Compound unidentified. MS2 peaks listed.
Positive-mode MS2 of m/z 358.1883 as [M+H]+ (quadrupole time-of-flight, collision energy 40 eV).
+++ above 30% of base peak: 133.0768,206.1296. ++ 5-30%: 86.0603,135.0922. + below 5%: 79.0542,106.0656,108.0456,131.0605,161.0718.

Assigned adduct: [M+H]+. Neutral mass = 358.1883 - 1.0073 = 357.1810 Da.
Elemental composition C18H23N5O3 (+2.6 ppm, RDBE 10), picked from 43 formulas within 10 ppm.
So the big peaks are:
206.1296 C11H16N3O+, loss of C7H8N2O2
161.0718 C9H9N2O+, loss of C9H15N3O2
135.0922 C8H11N2+, loss of C10H13N3O3
133.0768 C8H9N2+, loss of C10H15N3O3
86.0603 C4H8NO+, loss of C14H16N4O2
Putative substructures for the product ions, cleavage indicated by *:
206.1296 *C1CCCc2cn(CC(=O)N(C)C)nc21
161.0718 *C(=O)Cn1cc2c(n1)C(*)CCC2
135.0922 *Cn1cc2c(n1)C(*)CCC2
133.0768 *Cn1cc2c(n1)C(*)CCC2
The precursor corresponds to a C18H23N5O3 species with structure COc1ccnc(C(=O)NC2CCCc3cn(CC(=O)N(C)C)nc32)c1.
